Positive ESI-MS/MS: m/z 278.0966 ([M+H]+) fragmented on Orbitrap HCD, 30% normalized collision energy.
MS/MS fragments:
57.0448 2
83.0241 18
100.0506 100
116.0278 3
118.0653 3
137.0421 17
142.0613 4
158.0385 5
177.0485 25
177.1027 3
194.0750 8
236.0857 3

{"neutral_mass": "277.0885", "precursor_ion": "C13H16N3O2S+", "fragments": "177.0485 C9H9N2S+; 100.0506 C3H6N3O+; 83.0241 C3H3N2O+", "formula": "C13H15N3O2S", "rdbe": "8", "class": "Benzenoids / Benzene and substituted derivatives", "groups": "amide, thioether, benzene ring", "smiles": "CC(=O)NC1=NN(C(C)=O)C(C)(c2ccccc2)S1"}
